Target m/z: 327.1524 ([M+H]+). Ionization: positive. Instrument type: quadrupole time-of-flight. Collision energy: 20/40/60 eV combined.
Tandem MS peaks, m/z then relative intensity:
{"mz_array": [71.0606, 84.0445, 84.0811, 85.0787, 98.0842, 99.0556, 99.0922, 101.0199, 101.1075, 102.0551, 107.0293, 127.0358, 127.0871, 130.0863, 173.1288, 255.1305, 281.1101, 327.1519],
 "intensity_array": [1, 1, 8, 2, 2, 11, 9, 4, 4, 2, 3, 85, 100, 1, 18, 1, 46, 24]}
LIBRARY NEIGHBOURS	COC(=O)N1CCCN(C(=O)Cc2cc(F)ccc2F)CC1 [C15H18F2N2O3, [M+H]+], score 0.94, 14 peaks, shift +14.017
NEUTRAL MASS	326.1442
CANDIDATE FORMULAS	C16H20F2N2O3 (+2.8 ppm), C20H23O2P (+4.8 ppm), C19H19FN2O2 (+6.3 ppm); 44 CHNOPSFCl formulas within 10 ppm
FORMULA	C16H20F2N2O3
FRAGMENTS	281.1101 C14H15F2N2O2+; 127.0871 C6H11N2O+; 127.0358 C7H5F2+
NAME	ethyl 4-[2-(2,3-difluorophenyl)acetyl]-1,4-diazepane-1-carboxylate
SMILES	CCOC(=O)N1CCCN(C(=O)Cc2cccc(F)c2F)CC1
